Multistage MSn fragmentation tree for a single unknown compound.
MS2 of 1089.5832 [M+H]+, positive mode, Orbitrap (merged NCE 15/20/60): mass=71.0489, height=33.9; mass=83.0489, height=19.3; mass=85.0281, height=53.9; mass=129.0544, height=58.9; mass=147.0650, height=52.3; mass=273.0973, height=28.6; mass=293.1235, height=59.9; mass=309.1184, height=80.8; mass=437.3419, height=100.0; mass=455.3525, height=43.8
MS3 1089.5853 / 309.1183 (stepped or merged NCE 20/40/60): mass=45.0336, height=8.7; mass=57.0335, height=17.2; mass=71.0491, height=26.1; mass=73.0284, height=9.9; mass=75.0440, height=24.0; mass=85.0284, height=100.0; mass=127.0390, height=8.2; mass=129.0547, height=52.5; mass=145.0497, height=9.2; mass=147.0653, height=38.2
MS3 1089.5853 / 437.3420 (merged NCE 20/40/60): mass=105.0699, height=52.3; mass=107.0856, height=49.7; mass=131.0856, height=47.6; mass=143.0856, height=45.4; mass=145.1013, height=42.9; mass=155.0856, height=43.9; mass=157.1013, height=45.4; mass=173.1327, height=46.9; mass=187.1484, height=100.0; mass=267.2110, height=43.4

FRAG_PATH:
C54H89O22+, minus C42H68O13 gives C12H21O9+
C54H89O22+, minus C24H44O20 gives C30H45O2+
1. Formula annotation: C54H88O22
2. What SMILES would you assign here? CC1OC(OC2C(CO)OC(OC3C(O)C(CO)OC(OC4CCC5(C)C(CCC6(C)C5C=CC57OCC8(CCC(C)(C)CC85)C(O)CC67C)C4(C)CO)C3OC3OC(C)C(O)C(O)C3O)C(O)C2O)C(O)C(O)C1O
